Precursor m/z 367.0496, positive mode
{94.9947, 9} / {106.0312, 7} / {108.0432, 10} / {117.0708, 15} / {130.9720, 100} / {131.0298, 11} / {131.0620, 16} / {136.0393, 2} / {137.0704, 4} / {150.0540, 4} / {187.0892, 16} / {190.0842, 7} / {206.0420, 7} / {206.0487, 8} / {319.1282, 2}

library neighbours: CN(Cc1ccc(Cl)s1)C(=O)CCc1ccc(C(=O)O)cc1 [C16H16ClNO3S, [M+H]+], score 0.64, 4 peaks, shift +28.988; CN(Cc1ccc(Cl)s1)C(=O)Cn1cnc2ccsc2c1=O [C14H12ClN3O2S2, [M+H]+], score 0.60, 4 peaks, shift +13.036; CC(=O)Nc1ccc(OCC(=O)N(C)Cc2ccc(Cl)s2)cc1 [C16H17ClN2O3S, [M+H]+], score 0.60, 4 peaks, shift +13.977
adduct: [M+H]+
formula: C16H15ClN2O4S
precursor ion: C16H16ClN2O4S+
smiles: CN(Cc1ccc(Cl)s1)C(=O)COc1cccc2c1NC(=O)CO2
instrument: Bruker timsTOF Pro 2
collision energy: 20/40/60 eV combined
ccs: 200.6
